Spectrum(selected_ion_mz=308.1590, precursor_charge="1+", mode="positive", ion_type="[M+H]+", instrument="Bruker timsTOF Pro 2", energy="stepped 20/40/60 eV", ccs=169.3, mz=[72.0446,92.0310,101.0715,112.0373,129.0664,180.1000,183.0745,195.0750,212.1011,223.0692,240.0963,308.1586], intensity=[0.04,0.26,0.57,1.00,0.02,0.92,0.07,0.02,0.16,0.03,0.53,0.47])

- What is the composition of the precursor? C13H21F3N3O2+
- Label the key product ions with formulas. 240.0963 C8H13F3N3O2+; 212.1011 C7H13F3N3O+; 183.0745 C6H10F3N2O+; 180.1000 C8H13F3N+; 112.0373 C3H5F3N+; 101.0715 C4H9N2O+; 92.0310 C3H4F2N+; 72.0446 C3H6NO+
- Which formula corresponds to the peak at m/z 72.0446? C3H6NO+
- Which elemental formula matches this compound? C13H20F3N3O2
- Proposed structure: O=C1CN(C(=O)CN(CC2CCC2)CC(F)(F)F)CCN1
